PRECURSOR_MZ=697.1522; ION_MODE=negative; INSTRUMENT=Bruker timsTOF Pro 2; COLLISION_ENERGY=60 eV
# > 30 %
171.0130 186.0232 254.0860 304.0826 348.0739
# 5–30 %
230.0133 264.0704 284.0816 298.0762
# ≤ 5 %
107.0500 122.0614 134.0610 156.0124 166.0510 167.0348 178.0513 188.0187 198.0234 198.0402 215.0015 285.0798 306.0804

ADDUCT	[2M-H]-
FORMULA	C14H17F2NO5S
FRAGMENTS	254.0860 C12H16NO3S-, 230.0133 C8H8NO5S-, 198.0402 C6H10F2NO2S-, 186.0232 C7H8NO3S-
RDBE	6
GROUPS	carboxylic acid; methoxy; sulfonamide; benzene ring
NAME	4-{[(2,2-difluoro-3,3-dimethylcyclopropyl)methyl]sulfamoyl}-2-methoxybenzoic acid
SMILES	O=S(=O)(NCC1C(C)(C)C1(F)F)c1ccc(C(=O)O)c(OC)c1
